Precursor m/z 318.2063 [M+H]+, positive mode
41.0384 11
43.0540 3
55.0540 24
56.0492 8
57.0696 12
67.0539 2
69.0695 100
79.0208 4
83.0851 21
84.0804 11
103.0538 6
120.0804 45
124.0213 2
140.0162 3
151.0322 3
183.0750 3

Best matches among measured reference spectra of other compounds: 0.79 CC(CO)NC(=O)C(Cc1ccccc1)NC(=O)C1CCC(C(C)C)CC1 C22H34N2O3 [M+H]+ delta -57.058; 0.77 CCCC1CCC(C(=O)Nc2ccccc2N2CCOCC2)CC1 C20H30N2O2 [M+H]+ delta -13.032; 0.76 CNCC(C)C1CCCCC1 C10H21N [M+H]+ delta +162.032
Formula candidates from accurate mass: C19H27NO3 (-0.2 ppm), C9H25F2N7O3 (+1.0 ppm), C14H28ClN5O (+2.5 ppm); 9 CHNOPSFCl formulas within 5 ppm
Candidate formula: C19H27NO3
Key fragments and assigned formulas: 120.0804 C8H10N+; 69.0695 C5H9+; 55.0540 C4H7+
Are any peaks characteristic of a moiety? 120.0804 = phenylalanine immonium; 57.0696 = butyl cation
Based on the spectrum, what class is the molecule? Carboxylic acids and derivatives / Amino acids, peptides, and analogues
functional_groups: carboxylic acid; amide; benzene ring
SMILES: c1cccc(CC(NC(=O)C2CCC(C(C)C)CC2)C(=O)O)c1
Identify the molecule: nateglinide
MS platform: Orbitrap ID-X
Collision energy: NCE 60
